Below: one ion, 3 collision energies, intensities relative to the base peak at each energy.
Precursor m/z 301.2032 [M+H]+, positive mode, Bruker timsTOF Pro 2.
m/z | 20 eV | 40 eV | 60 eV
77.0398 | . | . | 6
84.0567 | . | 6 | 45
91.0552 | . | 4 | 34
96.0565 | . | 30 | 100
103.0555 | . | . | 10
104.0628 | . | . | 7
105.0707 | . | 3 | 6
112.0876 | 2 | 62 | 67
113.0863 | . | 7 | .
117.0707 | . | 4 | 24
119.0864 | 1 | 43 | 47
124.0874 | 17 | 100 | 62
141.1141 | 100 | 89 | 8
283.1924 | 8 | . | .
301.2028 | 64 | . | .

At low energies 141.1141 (C6H13N4+) dominates the spectrum; 96.0565 (C4H6N3+) does so at high energies.
FRAGMENTS	141.1141 C6H13N4+; 124.0874 C6H10N3+; 119.0864 C9H11+; 117.0707 C9H9+; 112.0876 C5H10N3+; 103.0555 C8H7+; 96.0565 C4H6N3+; 91.0552 C7H7+
FORMULA	C17H24N4O
NAME	N-[2-(4-ethyl-4H-1,2,4-triazol-3-yl)ethyl]-3-(2-methylphenyl)butanamide
SMILES	CCn1cnnc1CCNC(=O)CC(C)c1ccccc1C
